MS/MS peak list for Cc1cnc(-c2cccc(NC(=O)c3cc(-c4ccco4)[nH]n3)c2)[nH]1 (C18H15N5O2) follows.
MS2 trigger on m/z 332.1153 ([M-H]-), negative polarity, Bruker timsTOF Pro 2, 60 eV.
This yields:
big peaks [> 30 %]: 198.068 [C11H8N3O-]	92.014	155.061 [C10H7N2-]. mid-size peaks [5–30 %]: 172.090 [C10H10N3-]	133.040 [C7H5N2O-]	105.045	117.045	156.070 [C10H8N2-]. small peaks [≤ 5 %]: 128.051 [C9H6N-]	65.015 [C3HN2-]	79.020	154.050	91.029.
